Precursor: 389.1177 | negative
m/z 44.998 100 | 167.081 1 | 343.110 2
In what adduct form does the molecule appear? [M+HCOO]-
Which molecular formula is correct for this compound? C18H20N2O3S
Write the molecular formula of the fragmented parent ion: C19H21N2O5S-
Q: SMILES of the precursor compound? Cc1noc(C)c1CCC(=O)NCC(c1ccsc1)c1ccco1
MS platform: Orbitrap ID-X
Collision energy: NCE 15%
